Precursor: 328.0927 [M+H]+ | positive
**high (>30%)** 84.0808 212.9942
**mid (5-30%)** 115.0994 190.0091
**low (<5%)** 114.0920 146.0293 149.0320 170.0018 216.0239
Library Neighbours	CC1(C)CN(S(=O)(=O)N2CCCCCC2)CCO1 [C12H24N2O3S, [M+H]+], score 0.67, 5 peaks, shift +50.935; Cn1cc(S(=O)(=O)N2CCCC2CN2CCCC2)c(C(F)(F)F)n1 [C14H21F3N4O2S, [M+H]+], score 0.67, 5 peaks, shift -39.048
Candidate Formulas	C19H18ClNS (+1.8 ppm), C11H16F3N3O3S (-3.1 ppm), C10H18ClN3O7 (+6.4 ppm), C12H9N9O3 (+7.9 ppm); 71 CHNOPSFCl formulas within 10 ppm
Formula	C11H16F3N3O3S
Smiles	Cn1cc(S(=O)(=O)N2CCOC(C)(C)C2)c(C(F)(F)F)n1
Instrument	Bruker timsTOF Pro 2
Collision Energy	40 eV
Ccs	161.1
